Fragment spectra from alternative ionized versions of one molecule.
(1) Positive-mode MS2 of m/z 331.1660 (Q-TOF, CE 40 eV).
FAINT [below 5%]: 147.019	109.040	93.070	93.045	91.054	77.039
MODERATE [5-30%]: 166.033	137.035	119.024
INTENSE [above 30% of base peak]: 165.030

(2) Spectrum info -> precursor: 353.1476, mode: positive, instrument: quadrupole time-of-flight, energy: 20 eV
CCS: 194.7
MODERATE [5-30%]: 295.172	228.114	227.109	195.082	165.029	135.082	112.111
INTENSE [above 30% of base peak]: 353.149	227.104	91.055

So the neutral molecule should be 330.1587 from 331.1660 as [M+H]+; 330.1584 from 353.1476 as [M+Na]+.
Formula: C18H22N2O4
Fragments: from the [M+Na]+ precursor, 165.029 C7H5N2O3+; 135.082 C9H11O+; 91.055 C7H7+
Smiles: C1C(OCC)C2(CCC2)C1OC(=O)c1cnc2onc(CC)c2c1
